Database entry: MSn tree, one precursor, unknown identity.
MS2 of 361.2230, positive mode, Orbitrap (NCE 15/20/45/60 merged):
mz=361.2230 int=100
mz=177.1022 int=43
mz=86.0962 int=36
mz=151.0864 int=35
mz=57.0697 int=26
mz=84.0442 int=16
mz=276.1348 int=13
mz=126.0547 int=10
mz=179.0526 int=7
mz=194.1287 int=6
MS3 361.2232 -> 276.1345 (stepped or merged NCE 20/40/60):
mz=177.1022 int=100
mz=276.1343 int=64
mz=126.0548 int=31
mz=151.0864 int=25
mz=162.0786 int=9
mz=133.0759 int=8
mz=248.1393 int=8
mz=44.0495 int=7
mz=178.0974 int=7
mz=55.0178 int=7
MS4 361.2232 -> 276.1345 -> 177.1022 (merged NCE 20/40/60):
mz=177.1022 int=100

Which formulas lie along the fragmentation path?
C19H29N4O3+ -(C5H11N)-> C14H18N3O3+ -(C4H5NO2)-> C10H13N2O+
- How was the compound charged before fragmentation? [M+H]+
- Molecular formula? C19H28N4O3
- Structure, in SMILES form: COc1ccnc(N2CCN(C(=O)C3CC(=O)N(CC(C)C)C3)CC2)c1
